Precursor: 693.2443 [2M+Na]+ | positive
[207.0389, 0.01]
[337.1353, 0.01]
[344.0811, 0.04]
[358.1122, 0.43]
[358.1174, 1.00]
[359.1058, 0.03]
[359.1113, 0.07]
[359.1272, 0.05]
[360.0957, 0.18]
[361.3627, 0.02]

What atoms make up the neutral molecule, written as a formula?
C19H17N3O3
MS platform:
Bruker timsTOF Pro 2
Which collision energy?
20 eV
Collision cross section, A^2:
246.1
